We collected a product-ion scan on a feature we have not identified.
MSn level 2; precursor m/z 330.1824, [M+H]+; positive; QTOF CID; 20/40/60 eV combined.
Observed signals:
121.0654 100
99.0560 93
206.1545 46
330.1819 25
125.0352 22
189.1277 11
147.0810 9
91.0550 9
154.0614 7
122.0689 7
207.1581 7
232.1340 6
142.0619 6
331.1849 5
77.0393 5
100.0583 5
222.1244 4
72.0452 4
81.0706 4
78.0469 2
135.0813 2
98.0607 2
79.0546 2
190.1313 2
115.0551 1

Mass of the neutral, [M+H]+ basis: 330.1824 - 1.0073 = 329.1751 Da
We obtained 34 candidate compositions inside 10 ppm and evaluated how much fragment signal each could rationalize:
C15H24FN3O4 +0.1 ppm, 95%
C18H23N3O3 +3.6 ppm, 97%
C15H27N3O3S -6.7 ppm, 95%
C12H24N7O2P +6.7 ppm, 95%
Rather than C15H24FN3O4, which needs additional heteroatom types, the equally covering C18H23N3O3 is selected (+3.6 ppm, RDBE 9).
Fragment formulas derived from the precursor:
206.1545 C13H20NO+, loss of C5H4N2O2
189.1277 C13H17O+, loss of C5H7N3O2
147.0810 C10H11O+, loss of C8H13N3O2
125.0352 C5H5N2O2+, loss of C13H19NO
121.0654 C8H9O+, loss of C10H15N3O2
99.0560 C4H7N2O+, loss of C14H17NO2
91.0550 C7H7+, loss of C11H17N3O3; benzyl/tropylium
Bond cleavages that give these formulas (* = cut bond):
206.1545 *N1CCCCCC1c1ccc(OC)cc1
189.1277 *CCCCCC(*)c1ccc(OC)cc1
147.0810 *CCC(*)c1ccc(OC)cc1
125.0352 *C(=O)Nc1cc(C)on1
It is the C18H23N3O3 compound drawn as c1cc(OC)ccc1C1CCCCCN1C(=O)Nc1cc(C)on1.
